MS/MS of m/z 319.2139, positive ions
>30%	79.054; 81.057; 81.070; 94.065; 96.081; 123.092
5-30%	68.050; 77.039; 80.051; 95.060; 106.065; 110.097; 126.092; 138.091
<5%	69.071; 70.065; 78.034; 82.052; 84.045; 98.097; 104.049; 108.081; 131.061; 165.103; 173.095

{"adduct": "[M+H]+", "formula": "C17H26N4O2", "rdbe": "7", "groups": "secondary amine", "smiles": "C1CCC(NCc2ncc(C(C)(C)C)o2)(c2noc(C)n2)CC1", "instrument": "Bruker timsTOF Pro 2", "collision_energy": "60 eV", "ccs": "184.2"}
